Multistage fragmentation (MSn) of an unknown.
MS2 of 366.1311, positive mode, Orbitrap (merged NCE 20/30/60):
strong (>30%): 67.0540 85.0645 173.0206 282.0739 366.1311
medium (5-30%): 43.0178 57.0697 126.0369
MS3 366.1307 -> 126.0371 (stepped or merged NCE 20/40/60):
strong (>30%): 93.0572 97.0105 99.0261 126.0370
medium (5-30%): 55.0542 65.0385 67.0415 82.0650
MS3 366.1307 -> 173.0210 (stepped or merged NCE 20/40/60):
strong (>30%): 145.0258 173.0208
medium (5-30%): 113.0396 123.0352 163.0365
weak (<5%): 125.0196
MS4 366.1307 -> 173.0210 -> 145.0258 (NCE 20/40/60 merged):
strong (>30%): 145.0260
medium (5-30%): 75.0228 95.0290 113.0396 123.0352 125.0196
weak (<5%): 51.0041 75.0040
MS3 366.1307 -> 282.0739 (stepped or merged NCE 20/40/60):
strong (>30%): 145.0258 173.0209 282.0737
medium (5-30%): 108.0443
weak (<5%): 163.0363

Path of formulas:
C19H19F3NO3+ -(C11H15NO2)-> C8H4F3O+ -(CO)-> C7H4F3+
C19H19F3NO3+ -(C5H8O)-> C14H11F3NO2+
Q: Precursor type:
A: [M+H]+
Q: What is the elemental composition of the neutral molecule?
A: C19H18F3NO3
Q: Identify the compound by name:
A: N-[4-(tetrahydro-2-furanylmethoxy)phenyl]-3-(trifluoromethyl)benzamide
Q: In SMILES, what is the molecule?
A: O=C(Nc1ccc(OCC2CCCO2)cc1)c1cccc(C(F)(F)F)c1
